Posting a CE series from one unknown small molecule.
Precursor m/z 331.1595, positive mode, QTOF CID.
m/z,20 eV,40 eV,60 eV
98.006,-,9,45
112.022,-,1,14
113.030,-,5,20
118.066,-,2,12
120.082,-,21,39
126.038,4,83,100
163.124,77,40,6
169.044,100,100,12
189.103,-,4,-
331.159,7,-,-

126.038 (C6H8NS+) becomes the base peak at high energy, while 169.044 (C7H9N2OS+) holds that role at low energy.
- How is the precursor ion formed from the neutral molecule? [M+H]+
- Assigned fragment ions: 169.044 C7H9N2OS+; 163.124 C10H15N2+; 126.038 C6H8NS+; 120.082 C8H10N+; 118.066 C8H8N+; 113.030 C5H7NS+; 112.022 C5H6NS+; 98.006 C4H4NS+
- Elemental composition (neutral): C17H22N4OS
- Identify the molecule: 4-phenyl-N-[2-(1,3-thiazol-2-yl)propyl]piperazine-1-carboxamide
- SMILES: CC(CNC(=O)N1CCN(c2ccccc2)CC1)c1nccs1
